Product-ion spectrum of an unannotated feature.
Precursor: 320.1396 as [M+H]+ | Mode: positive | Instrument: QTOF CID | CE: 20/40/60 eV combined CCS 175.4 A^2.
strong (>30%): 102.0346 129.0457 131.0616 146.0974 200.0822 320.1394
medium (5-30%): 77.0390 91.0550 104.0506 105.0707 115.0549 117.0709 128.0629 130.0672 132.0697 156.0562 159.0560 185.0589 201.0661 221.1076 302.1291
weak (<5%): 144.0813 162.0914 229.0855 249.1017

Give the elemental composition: C19H17N3O2. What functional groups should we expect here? amide, benzene ring, morpholine. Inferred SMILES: O=C(c1cnc2ccccc2n1)N1CCOC(c2ccccc2)C1.
